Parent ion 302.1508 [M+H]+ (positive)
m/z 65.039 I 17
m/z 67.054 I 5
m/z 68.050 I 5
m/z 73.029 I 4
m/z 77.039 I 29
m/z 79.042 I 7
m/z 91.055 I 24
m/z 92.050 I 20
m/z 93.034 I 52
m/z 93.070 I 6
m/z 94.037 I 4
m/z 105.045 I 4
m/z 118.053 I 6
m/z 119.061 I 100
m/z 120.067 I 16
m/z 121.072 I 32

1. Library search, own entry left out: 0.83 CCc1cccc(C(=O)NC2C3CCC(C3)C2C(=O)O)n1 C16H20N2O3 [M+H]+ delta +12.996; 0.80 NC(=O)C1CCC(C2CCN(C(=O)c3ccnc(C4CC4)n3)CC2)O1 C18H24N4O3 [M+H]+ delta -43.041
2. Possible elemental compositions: C16H19N3O3 (+2.9 ppm), C11H25FNO5P (-6.4 ppm), C11H25F2N3S2 (-7.5 ppm); 30 CHNOPSFCl formulas within 10 ppm
3. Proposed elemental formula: C16H19N3O3
4. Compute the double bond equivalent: 9
5. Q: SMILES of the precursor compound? O=C(NC1C2CCC(C2)C1C(=O)O)c1ccnc(C2CC2)n1
6. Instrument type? Bruker timsTOF Pro 2
7. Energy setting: 60 eV
8. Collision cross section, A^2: 174.4
